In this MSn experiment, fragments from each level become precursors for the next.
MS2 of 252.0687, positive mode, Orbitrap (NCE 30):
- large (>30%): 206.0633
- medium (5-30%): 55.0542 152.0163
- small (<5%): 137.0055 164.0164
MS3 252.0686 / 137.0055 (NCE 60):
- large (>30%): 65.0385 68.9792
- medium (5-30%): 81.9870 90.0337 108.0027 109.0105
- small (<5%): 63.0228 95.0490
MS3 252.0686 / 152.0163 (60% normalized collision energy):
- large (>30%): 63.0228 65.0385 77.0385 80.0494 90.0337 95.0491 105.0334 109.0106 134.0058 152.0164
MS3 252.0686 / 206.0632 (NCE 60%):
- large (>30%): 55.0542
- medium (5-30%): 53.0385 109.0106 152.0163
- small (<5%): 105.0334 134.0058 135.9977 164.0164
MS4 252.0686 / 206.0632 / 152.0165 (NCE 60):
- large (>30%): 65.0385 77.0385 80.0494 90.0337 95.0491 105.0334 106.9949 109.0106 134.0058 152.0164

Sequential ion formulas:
C12H14NO3S+, minus C5H8O2 gives C7H6NOS+
C12H14NO3S+, minus CH2O2 gives C11H12NOS+, minus C4H6 gives C7H6NOS+
{"adduct": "[M+H]+", "formula": "C12H13NO3S", "smiles": "CC(C)C(C(=O)O)n1sc2ccccc2c1=O"}
